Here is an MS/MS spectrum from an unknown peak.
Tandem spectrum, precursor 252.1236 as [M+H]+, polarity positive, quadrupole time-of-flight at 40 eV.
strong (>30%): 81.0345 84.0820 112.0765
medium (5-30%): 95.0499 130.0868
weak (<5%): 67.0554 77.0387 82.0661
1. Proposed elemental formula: C13H17NO4
2. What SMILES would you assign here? CC1(C(=O)O)CCN(C(=O)CCc2ccco2)C1
3. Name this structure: 1-[3-(furan-2-yl)propanoyl]-3-methylpyrrolidine-3-carboxylic acid
